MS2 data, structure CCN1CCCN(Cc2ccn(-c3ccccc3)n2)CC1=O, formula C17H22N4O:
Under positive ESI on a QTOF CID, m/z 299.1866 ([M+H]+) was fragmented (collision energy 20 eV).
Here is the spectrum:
72.081 ... 3 = C4H10N+
86.097 ... 6 = C5H12N+
157.077 ... 100 = C10H9N2+
186.103 ... 5 = C11H12N3+
200.119 ... 27 = C12H14N3+
214.135 ... 28 = C13H16N3+
271.192 ... 26 = C16H23N4+
299.187 ... 29 = C17H23N4O+
Collision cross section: 169.0
